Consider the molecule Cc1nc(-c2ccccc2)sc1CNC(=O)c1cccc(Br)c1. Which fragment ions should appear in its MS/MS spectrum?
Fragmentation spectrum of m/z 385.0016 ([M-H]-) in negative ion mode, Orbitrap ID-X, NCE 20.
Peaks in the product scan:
- HIGH [> 30 %]: 197.9552 [C7H5BrNO-],385.0011 [C18H14BrN2OS-]
- MID [5–30 %]: 78.9184 [Br-],126.0013,174.0376 [C10H8NS-],281.9585
